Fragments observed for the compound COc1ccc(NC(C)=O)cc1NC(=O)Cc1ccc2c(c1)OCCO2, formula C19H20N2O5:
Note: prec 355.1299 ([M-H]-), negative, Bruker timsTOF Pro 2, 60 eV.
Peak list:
93.0340;350
121.0289;585
148.0275;264
149.0334;175
164.0609;47
175.0149;1000
191.0452;21
191.0486;62
